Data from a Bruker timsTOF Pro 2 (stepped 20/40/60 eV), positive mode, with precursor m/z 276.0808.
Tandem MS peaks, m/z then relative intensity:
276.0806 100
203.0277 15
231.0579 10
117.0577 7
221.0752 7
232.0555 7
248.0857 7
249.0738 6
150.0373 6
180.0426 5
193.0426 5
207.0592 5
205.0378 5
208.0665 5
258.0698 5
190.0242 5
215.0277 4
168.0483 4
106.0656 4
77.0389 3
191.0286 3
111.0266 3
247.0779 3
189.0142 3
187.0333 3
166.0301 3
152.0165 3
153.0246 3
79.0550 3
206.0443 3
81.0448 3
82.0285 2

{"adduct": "[M+H]+", "formula": "C13H13N3O2S", "neutral_losses": "CO (carbon monoxide) to 248.0857", "groups": "thiophene; pyrimidine", "smiles": "CC(C)c1csc2nc(Cc3cnoc3)[nH]c(=O)c12"}
